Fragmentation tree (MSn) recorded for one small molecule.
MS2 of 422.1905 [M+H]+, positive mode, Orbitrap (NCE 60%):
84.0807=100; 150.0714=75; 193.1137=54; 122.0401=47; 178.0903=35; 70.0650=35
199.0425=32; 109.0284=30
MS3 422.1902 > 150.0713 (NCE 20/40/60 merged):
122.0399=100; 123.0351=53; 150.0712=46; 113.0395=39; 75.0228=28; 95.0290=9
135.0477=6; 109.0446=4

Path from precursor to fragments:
C21H29FN3O3S+ -(C12H20N2O3S)-> C9H9FN+
Q: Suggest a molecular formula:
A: C21H28FN3O3S
Q: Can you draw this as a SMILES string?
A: CCCOc1ccc(S(=O)(=O)NCCN2CCN(c3ccc(F)cc3)CC2)cc1
